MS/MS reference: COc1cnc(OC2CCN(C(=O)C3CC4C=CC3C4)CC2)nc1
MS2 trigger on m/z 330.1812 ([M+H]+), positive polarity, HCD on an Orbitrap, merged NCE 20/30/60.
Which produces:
56.0492:18 84.0803:100 93.0694:25 127.0497:34 138.0909:80 204.1383:37 264.1345:37 330.1819:23
